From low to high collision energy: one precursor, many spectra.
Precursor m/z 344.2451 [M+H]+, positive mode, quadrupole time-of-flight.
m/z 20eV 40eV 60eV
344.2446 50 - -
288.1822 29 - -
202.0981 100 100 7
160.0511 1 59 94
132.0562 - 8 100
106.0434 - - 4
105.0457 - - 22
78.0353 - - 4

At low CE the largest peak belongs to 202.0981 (C11H12N3O+); by high CE, 132.0562 (C7H6N3+) is largest.
fragments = 288.1822 C15H22N5O+, 202.0981 C11H12N3O+, 160.0511 C8H6N3O+, 132.0562 C7H6N3+
formula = C19H29N5O
smiles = Cc1nc2c(cnn2C(C)C)cc1C(=O)N1CCN(C(C)(C)C)CC1
